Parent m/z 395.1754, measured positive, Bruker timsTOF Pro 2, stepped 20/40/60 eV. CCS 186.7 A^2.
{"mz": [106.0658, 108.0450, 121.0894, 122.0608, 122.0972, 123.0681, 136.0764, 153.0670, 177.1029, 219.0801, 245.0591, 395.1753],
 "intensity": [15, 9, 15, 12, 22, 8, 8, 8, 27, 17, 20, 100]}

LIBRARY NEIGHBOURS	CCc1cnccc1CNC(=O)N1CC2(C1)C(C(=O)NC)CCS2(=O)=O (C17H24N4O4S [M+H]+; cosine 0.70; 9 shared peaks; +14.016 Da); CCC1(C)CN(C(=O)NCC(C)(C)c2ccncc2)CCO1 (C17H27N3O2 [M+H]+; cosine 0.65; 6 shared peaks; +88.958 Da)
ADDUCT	[M+H]+
CANDIDATE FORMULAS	C18H32ClFN2S2 (+0.4 ppm), C18H26N4O4S (+1.6 ppm), C20H27ClN2O4 (+5.6 ppm), C14H28F2O10 (+7.8 ppm), C14H22N10O2S (+8.5 ppm); 108 CHNOPSFCl formulas within 10 ppm
FORMULA	C18H26N4O4S
FRAGMENTS	245.0591 C9H13N2O4S+; 177.1029 C10H13N2O+; 153.0670 C7H9N2O2+; 122.0972 C8H12N+; 122.0608 C7H8NO+; 121.0894 C8H11N+; 108.0450 C6H6NO+; 106.0658 C7H8N+
SMILES	CNC(=O)C1CCS(=O)(=O)C12CN(C(=O)NCC(C)(C)c1ccncc1)C2
NAME	N8-methyl-N2-[2-methyl-2-(pyridin-4-yl)propyl]-5,5-dioxo-5lambda6-thia-2-azaspiro[3.4]octane-2,8-dicarboxamide
